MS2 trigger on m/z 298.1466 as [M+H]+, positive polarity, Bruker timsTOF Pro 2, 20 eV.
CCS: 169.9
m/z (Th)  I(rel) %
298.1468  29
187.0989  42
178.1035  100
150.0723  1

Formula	C16H16FN5
Fragments	187.0989 C10H11N4+, 178.1035 C11H13FN+
Smiles	N#Cc1cnc(NC2CCCN(c3ccccc3F)C2)cn1
